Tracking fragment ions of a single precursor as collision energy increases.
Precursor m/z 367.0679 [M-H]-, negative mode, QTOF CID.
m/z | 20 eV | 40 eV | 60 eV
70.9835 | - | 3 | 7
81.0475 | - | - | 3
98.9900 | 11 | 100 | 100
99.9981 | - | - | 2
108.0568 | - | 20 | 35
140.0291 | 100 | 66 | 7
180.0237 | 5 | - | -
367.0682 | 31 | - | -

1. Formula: C15H14F2N4O3S
2. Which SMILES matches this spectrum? O=C(CSc1nncn1C1CC1)NC(=O)c1ccc(OC(F)F)cc1
3. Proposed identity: N-{2-[(4-cyclopropyl-4H-1,2,4-triazol-3-yl)sulfanyl]acetyl}-4-(difluoromethoxy)benzamide
